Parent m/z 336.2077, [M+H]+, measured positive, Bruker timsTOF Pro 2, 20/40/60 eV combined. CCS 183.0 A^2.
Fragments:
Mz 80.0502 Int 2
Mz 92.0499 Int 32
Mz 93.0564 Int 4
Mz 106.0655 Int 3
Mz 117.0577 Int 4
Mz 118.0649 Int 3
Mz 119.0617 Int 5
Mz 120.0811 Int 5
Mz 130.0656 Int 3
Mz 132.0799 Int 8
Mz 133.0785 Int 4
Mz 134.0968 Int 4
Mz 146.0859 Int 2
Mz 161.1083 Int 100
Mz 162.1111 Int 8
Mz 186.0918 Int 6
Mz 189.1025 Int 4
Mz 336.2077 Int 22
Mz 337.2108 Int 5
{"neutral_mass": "335.1998", "formula": "C21H25N3O", "fragments": "186.0918 C12H12NO+, 161.1083 C10H13N2+, 132.0799 C9H10N+, 119.0617 C7H7N2+, 92.0499 C6H6N+", "smiles": "c1cccc2c1N(C(=O)CN(Cc1ccccn1)C1CC1)C(C)CC2"}
